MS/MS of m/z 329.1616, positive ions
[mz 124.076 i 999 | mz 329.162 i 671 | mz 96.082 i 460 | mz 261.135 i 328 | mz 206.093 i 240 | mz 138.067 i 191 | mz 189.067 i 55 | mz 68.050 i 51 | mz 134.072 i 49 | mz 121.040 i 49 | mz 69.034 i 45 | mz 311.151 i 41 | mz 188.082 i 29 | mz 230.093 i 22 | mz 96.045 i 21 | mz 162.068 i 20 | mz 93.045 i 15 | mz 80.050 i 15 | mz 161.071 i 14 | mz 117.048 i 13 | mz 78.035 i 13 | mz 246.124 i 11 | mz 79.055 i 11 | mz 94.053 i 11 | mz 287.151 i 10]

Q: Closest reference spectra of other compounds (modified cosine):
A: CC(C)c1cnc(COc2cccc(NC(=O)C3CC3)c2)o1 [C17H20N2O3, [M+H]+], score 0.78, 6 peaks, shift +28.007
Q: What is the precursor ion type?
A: [M+H]+
Q: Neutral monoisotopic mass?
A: 328.1535
Q: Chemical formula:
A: C17H20N4O3
Q: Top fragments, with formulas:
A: 261.135 C13H17N4O2+; 124.076 C7H10NO+; 96.082 C6H10N+
Q: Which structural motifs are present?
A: amide; lactam; pyridine
Q: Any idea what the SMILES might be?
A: O=C(NC1CC(=O)N(C2CC2)C1)c1ccnc(NC(=O)C2CC2)c1
Q: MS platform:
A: Bruker timsTOF Pro 2
Q: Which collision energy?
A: stepped 20/40/60 eV
Q: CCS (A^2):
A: 191.3
